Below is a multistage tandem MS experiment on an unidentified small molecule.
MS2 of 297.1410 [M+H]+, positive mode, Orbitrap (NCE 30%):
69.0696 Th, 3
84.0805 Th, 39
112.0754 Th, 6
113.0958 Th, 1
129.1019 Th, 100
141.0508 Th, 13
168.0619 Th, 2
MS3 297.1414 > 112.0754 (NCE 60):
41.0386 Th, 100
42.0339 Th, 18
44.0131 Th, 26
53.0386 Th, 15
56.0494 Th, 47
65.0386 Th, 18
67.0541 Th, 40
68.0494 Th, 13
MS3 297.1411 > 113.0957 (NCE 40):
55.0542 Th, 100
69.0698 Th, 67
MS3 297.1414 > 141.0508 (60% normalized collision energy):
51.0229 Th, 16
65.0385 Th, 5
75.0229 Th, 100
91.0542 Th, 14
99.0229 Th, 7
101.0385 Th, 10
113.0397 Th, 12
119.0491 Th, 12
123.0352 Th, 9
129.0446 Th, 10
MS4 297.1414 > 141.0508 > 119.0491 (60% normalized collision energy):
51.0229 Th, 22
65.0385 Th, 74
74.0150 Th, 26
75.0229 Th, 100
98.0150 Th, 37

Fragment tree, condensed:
C15H19F2N2O2+ -(C9H9F2NO)-> C6H10NO+
C15H19F2N2O2+ -(C7H12N2O2)-> C8H7F2+
Which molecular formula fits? C15H18F2N2O2
Translate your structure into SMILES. O=C(CCc1cccc(F)c1F)NC1CCCCNC1=O
